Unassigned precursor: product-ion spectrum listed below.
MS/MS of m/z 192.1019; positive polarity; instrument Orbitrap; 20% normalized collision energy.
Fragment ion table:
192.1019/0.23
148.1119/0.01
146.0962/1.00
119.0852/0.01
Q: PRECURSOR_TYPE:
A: [M+H]+
Q: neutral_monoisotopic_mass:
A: 191.0946
Q: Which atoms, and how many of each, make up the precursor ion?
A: C11H14NO2+
Q: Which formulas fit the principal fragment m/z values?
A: 146.0962 C10H12N+
Q: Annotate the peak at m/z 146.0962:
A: C10H12N+
Q: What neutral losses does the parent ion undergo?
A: CH2O2 (formic acid (or H2O + CO)) to 146.0962
Q: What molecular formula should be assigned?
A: C11H13NO2
Q: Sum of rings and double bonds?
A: 6
Q: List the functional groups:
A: carboxylic acid, secondary amine, benzene ring
Q: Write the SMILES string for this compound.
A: Cc1cccc2c1CCNC2C(=O)O
Q: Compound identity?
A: 5-methyl-1,2,3,4-tetrahydroisoquinoline-1-carboxylic acid
